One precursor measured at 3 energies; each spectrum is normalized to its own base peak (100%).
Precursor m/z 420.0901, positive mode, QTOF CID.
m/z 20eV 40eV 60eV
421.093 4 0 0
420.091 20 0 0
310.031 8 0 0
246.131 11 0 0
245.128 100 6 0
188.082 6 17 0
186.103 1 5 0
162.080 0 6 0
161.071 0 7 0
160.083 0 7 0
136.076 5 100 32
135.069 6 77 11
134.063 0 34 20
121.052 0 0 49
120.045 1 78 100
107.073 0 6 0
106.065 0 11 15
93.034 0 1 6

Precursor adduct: [M+H]+. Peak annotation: 136.076 C8H10NO+; 120.045 C7H6NO+; 106.065 C7H8N+. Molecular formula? C18H18ClN5O3S. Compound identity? 3-chloro-N-[(1-cyclopropyl-1H-1,2,3,4-tetrazol-5-yl)methyl]-N-(2-methoxyphenyl)benzene-1-sulfonamide. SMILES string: n1(C2CC2)nnnc1CN(c1ccccc1OC)S(=O)(=O)c1cccc(Cl)c1.
